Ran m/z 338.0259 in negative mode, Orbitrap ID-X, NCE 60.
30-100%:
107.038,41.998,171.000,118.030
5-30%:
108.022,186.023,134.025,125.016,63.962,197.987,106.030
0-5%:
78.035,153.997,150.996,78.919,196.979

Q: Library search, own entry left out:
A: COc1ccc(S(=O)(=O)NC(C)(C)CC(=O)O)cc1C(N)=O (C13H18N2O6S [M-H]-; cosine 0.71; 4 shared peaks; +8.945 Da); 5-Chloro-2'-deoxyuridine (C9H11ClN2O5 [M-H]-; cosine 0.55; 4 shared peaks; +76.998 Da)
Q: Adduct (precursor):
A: [M-H]-
Q: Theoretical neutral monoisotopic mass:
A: 339.0332
Q: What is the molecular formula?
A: C15H14ClNO4S
Q: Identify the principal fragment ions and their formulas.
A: 197.987 C7H4NO4S-, 186.023 C7H8NO3S-, 125.016 C7H6Cl-, 63.962 O2S-, 41.998 CNO-
Q: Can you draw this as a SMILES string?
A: COc1ccc(S(=O)(=O)NC(=O)Cc2ccc(Cl)cc2)cc1
